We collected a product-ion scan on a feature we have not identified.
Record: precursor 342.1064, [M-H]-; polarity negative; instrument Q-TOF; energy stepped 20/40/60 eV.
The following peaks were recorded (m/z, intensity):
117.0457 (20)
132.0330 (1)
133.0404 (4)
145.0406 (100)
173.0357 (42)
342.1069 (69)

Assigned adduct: [M-H]-. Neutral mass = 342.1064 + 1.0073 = 343.1137 Da.
70 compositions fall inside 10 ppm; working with C18H15F2N3O2 (+1.3 ppm; RDBE 12).
Taking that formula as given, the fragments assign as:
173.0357 C9H5N2O2-, loss of C9H9F2N
145.0406 C8H5N2O-, loss of C10H9F2NO
133.0404 C7H5N2O-, loss of C11H9F2NO
117.0457 C7H5N2-, loss of C11H9F2NO2
Fragment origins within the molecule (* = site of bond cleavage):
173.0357 *C(=O)Cn1c(=O)[nH]c2ccccc21
145.0406 *Cn1c(=O)[nH]c2ccccc21
133.0404 *n1c(=O)[nH]c2ccccc21
With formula C18H15F2N3O2, the structure that explains the spectrum is O=C(Cn1c(=O)[nH]c2ccccc21)N1CCc2c(F)ccc(F)c2C1.
